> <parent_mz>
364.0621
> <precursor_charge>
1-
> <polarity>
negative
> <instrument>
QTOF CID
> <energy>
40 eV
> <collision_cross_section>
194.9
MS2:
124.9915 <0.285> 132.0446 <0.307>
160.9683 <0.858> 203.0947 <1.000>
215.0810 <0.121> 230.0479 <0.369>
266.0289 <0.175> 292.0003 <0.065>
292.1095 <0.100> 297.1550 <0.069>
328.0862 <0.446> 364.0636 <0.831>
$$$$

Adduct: [M-H]-
Candidate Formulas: C17H17Cl2N3O2 (-1.1 ppm), C14H17ClFNO7 (+4.4 ppm), C11H17ClFN7S2 (+9.4 ppm); 126 CHNOPSFCl formulas within 10 ppm
Formula: C17H17Cl2N3O2
Fragments: 328.0862 C17H15ClN3O2-, 160.9683 C5H3Cl2N2-, 132.0446 C8H6NO-
Rdbe: 10
Smiles: C1CCC(C(=O)Nc2cccc(CNc3ncc(Cl)cc3Cl)c2)O1
